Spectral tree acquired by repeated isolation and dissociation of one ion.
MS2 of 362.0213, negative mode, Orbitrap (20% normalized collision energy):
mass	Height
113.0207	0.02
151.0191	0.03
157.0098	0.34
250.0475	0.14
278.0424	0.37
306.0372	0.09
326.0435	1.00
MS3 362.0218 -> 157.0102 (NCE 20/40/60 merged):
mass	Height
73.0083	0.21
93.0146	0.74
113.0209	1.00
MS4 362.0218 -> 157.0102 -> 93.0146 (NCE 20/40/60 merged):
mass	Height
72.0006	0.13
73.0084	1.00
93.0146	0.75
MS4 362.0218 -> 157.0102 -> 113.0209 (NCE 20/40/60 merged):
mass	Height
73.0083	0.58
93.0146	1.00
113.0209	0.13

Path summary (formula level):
C15H9ClF4NO3- -(C8H6ClF2NO)-> C7H3F2O2- -(CHFO2)-> C6H2F-
C15H9ClF4NO3- -(C8H6ClF2NO)-> C7H3F2O2- -(CO2)-> C6H3F2-
1. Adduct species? [M+Cl]-
2. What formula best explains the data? C15H9F4NO3
3. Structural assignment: O=C(COC(=O)c1ccc(F)cc1F)Nc1cc(F)cc(F)c1
